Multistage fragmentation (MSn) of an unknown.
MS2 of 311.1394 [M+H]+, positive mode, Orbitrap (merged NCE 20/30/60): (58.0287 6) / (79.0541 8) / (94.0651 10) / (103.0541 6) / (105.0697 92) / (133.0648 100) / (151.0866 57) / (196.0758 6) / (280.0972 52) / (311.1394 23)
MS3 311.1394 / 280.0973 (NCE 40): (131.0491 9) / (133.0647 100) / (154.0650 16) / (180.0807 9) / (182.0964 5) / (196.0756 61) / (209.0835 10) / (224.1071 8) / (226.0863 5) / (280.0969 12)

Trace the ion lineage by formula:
C18H19N2O3+, minus CH5N gives C17H14NO3+
Question: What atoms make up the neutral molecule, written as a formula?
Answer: C18H18N2O3
Question: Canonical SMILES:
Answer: CNC(=O)c1cccc(NC(=O)C2CCOc3ccccc32)c1
